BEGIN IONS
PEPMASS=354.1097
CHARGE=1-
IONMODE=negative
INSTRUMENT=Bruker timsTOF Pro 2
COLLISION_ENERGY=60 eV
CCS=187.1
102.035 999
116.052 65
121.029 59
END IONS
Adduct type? [M+HCOO]-. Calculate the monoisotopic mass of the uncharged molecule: 309.1113. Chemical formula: C17H15N3O3. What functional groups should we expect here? nitrile, urea, benzene ring. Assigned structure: N#Cc1cccc(CNC(=O)NCc2ccc3c(c2)OCO3)c1.
